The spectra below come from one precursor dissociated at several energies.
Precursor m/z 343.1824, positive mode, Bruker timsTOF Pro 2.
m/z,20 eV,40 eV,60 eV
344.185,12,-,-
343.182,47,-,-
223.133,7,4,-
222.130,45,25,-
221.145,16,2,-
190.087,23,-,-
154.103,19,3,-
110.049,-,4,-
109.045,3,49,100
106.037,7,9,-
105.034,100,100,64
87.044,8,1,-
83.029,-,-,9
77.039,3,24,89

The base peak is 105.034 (C7H5O+) when the collision energy is low and 109.045 (C7H6F+) when it is high.
adduct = [M+H]+
fragments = 222.130 C13H17FNO+; 221.145 C13H18FN2+; 190.087 C11H12NO2+; 154.103 C9H13FN+; 109.045 C7H6F+; 105.034 C7H5O+; 77.039 C6H5+
formula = C20H23FN2O2
smiles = CCN(Cc1cccc(F)c1)C(=O)CCCNC(=O)c1ccccc1
